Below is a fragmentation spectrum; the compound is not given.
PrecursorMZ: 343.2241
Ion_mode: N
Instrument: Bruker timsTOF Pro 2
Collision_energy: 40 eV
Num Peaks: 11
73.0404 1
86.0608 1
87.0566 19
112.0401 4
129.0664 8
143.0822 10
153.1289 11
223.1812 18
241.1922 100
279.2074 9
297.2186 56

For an [M+HCOO]- ion, the uncharged species has mass 343.2241 - 44.9982 = 298.2259 Da.
Mass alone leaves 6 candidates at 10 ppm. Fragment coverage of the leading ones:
C16H30N2O3 +0.9 ppm, 100%
C9H27FN8O2 +6.0 ppm, 86%
C14H27FN6 -7.5 ppm, 100%
C12H26N8O +9.9 ppm, 72%
Tied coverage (C16H30N2O3 / C14H27FN6). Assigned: C16H30N2O3 | +0.9 ppm | RDBE 3
Fragment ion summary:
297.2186 C16H29N2O3-, loss of formic acid from the adduct (CH2O2)
279.2074 C16H27N2O2-, loss of CH4O3
241.1922 C13H25N2O2-, loss of C4H6O3
223.1812 C13H23N2O-, loss of C4H8O4
153.1289 C10H17O-, loss of C7H14N2O4
143.0822 C6H11N2O2-, loss of C11H20O3
129.0664 C5H9N2O2-, loss of C12H22O3
112.0401 C5H6NO2-, loss of C12H25NO3
87.0566 C3H7N2O-, loss of C14H24O4
Annotated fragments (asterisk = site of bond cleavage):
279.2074 *C1(CNC(=O)CNC(=O)CC)CCC(C(C)(C)C)CC1
241.1922 *NCC(=O)NCC1(O)CCC(C(C)(C)C)CC1
223.1812 *NCC(=O)NCC1(*)CCC(C(C)(C)C)CC1
153.1289 *C1(O)CCC(C(C)(C)C)CC1
The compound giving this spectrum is N-({[(4-tert-butyl-1-hydroxycyclohexyl)methyl]carbamoyl}methyl)propanamide, C16H30N2O3, SMILES CCC(=O)NCC(=O)NCC1(O)CCC(C(C)(C)C)CC1.
Without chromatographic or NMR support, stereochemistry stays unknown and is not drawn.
